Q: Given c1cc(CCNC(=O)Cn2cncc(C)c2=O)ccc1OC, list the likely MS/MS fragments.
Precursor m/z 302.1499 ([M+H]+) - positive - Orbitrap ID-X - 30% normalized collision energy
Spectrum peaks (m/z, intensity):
111.0550	7
123.0550	7
135.0802	11
141.0657	11
147.0804	2
151.0501	100
164.1071	2
302.1500	3
